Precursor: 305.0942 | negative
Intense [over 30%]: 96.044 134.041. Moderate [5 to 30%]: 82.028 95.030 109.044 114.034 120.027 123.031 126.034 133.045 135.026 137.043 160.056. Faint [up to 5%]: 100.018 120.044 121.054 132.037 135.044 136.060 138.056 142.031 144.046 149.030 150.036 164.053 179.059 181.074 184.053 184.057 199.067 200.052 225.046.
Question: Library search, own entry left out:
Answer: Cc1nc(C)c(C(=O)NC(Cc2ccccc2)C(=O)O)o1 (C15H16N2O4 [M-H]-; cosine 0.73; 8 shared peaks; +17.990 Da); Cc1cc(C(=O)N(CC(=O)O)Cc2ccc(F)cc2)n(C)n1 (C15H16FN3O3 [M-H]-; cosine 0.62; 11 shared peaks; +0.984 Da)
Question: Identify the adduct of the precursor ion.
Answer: [M-H]-
Question: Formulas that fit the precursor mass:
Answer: C15H15FN2O4 (-0.4 ppm), C11H19F4O3P (+2.2 ppm), C8H21ClFN4O3P (-3.0 ppm); 53 CHNOPSFCl formulas within 10 ppm
Question: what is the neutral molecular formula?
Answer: C15H15FN2O4
Question: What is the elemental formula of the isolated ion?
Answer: C15H14FN2O4-
Question: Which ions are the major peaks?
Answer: 149.030 C8H4FNO-, 137.043 C8H6FO-, 135.026 C8H4FO-, 134.041 C8H5FN-, 120.027 C7H3FN-, 95.030 C6H4F-
Question: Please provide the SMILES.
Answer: c1(C)nc(C)c(C(=O)N(CC(=O)O)Cc2ccc(F)cc2)o1
Question: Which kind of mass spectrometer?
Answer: Bruker timsTOF Pro 2
Question: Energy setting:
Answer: 60 eV
Question: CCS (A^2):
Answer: 184.3
